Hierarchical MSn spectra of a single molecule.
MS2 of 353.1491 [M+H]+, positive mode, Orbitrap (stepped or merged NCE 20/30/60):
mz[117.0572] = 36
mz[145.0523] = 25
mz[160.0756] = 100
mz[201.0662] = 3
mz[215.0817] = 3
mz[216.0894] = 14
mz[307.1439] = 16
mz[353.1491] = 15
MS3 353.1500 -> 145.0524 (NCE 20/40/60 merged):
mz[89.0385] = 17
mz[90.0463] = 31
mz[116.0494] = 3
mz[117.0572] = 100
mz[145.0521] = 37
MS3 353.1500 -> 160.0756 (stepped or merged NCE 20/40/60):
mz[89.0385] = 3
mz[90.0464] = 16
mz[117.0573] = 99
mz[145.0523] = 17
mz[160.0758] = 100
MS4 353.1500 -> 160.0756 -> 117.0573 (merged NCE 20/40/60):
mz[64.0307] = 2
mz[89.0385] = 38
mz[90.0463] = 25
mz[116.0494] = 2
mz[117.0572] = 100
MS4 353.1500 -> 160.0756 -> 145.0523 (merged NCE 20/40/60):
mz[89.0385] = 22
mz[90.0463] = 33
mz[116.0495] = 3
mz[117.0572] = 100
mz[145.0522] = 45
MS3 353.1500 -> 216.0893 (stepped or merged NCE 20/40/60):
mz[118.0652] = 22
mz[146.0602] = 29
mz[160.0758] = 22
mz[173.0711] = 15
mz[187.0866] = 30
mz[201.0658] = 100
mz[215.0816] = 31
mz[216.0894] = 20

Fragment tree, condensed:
C20H21N2O4+ -(C11H14NO3)-> C9H7NO+
C20H21N2O4+ -(C10H11NO3)-> C10H10NO+ -(C2H3O)-> C8H7N+
C20H21N2O4+ -(C10H11NO3)-> C10H10NO+ -(CH3)-> C9H7NO+
C20H21N2O4+ -(C8H9O2)-> C12H12N2O2+
What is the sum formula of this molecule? C20H20N2O4. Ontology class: Carboxylic acids and derivatives / Amino acids, peptides, and analogues. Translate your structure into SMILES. COc1ccc2c(ccn2CC(=O)NC(Cc2ccccc2)C(=O)O)c1.
